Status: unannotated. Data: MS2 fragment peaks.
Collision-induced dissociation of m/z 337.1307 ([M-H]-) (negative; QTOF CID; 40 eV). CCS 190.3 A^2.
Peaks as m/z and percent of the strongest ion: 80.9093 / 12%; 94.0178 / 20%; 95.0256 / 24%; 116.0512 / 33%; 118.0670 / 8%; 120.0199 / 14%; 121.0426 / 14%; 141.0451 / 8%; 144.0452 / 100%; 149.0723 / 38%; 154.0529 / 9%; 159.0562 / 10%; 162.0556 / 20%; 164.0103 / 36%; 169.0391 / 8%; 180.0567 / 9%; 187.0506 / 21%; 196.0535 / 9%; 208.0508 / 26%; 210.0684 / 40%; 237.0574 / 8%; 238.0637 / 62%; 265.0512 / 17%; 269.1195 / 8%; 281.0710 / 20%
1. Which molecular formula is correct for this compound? C18H18N4O3
2. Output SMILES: NC(=O)C1Cc2ccccc2N1C(=O)c1cnc(OCC2CC2)cn1
3. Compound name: (2S)-1-[5-(cyclopropylmethoxy)pyrazine-2-carbonyl]-2,3-dihydro-1H-indole-2-carboxamide
